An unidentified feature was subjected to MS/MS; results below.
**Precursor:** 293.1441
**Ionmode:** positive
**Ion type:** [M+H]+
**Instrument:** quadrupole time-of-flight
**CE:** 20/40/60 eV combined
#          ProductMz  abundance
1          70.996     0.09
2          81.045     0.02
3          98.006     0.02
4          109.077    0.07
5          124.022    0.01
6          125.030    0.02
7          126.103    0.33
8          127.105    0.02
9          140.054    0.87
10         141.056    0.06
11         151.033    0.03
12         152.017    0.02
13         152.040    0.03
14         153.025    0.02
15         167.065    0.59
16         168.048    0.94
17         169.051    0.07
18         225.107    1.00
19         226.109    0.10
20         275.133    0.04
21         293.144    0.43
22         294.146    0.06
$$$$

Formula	C14H20N4OS
Smiles	CC(Cn1cccn1)NC(=O)Cc1csc(C(C)C)n1
Name	2-[2-(propan-2-yl)-1,3-thiazol-4-yl]-N-[1-(1H-pyrazol-1-yl)propan-2-yl]acetamide
